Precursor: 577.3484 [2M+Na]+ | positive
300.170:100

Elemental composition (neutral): C15H23N3O2. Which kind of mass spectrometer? Bruker timsTOF Pro 2. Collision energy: 20 eV. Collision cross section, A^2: 245.3.
